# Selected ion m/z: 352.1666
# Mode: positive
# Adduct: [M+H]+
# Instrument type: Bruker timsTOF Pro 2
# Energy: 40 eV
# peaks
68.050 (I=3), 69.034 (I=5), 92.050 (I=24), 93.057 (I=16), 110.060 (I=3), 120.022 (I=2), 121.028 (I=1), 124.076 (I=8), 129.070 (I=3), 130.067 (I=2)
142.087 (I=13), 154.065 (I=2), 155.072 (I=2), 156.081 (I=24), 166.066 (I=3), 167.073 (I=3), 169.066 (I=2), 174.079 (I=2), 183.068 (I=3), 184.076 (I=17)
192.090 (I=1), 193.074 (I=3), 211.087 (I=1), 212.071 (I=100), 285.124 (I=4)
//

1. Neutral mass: 351.1583
2. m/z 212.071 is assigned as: C13H10NO2+
3. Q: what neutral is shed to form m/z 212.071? C7H12N2O
4. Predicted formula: C20H21N3O3
5. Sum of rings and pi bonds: 12
6. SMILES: C1(NC(=O)C2CC2)CN(C(=O)c2cccc(OCc3cccnc3)c2)C1
